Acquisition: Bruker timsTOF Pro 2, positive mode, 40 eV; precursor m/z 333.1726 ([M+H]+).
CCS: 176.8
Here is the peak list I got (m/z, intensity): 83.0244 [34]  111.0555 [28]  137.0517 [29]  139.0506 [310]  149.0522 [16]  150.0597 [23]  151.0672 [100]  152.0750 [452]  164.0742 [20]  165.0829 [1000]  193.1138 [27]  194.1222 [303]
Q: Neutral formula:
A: C17H21FN4O2
Q: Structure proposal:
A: CCCN1CCN(C(=O)CCc2nc(C)no2)c2cc(F)ccc21
Q: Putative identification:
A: 1-(7-fluoro-4-propyl-1,2,3,4-tetrahydroquinoxalin-1-yl)-3-(3-methyl-1,2,4-oxadiazol-5-yl)propan-1-one
